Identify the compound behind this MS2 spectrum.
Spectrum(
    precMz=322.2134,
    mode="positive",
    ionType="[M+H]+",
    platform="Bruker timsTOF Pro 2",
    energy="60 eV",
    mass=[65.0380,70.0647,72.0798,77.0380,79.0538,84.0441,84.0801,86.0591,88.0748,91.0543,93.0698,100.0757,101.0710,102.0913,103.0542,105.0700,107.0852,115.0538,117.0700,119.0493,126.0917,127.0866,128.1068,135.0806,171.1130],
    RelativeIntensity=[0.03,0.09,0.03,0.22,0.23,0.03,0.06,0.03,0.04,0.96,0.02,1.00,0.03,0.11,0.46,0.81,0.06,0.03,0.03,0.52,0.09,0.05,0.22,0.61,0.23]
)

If [M+H]+ is correct, the neutral compound is 322.2134 - 1.0073 = 321.2061 Da.
Exam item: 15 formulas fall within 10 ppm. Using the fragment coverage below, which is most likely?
C17H27N3O3 +2.7 ppm, 93%
C15H24FN7 -5.0 ppm, 50%
C10H24FN9O2 +7.5 ppm, 42%
C22H27NO -9.8 ppm, 88%
With C17H27N3O3, the peak at m/z 171.1130 becomes C8H15N2O2+; with C22H27NO it stays unassigned.
Looks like C17H27N3O3 is the answer: fragments fit, +2.7 ppm, RDBE 6.
Taking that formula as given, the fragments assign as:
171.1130 C8H15N2O2+, loss of C9H13NO
135.0806 C9H11O+, loss of C8H17N3O2
119.0493 C8H7O+, loss of C9H21N3O2
105.0700 C8H9+, loss of C9H19N3O3
103.0542 C8H7+, loss of C9H21N3O3
100.0757 C5H10NO+, loss of C12H18N2O2; methylene-morpholinium
91.0543 C7H7+, loss of C10H21N3O3; benzyl/tropylium
79.0538 C6H7+, loss of C11H21N3O3
77.0380 C6H5+, loss of C11H23N3O3; phenyl
Candidate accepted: COCc1ccc(CNC(=O)NCCCN2CCOCC2)cc1, C17H27N3O3.
